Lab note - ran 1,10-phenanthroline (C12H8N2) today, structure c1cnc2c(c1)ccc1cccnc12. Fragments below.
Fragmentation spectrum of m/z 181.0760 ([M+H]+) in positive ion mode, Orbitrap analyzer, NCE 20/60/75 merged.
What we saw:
<peaks>
    127.0539 = 7
    128.0492 = 4
    153.0571 = 2
    154.0649 = 26
    155.0601 = 5
    179.0605 = 6
    181.0761 = 100 [C12H9N2+]
</peaks>
